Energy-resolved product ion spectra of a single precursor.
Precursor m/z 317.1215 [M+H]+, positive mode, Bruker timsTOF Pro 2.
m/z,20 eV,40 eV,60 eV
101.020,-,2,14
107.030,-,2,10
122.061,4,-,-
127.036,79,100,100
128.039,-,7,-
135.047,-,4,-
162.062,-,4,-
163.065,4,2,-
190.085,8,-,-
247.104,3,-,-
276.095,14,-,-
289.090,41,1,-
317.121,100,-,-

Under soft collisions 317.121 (C16H15F2N4O+) leads; under hard collisions 127.036 (C7H5F2+) leads.
1. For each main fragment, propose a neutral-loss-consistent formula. 289.090 C14H11F2N4O+, 127.036 C7H5F2+
2. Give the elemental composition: C16H14F2N4O
3. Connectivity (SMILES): Cc1noc2ncnc(N(Cc3c(F)cccc3F)C3CC3)c12
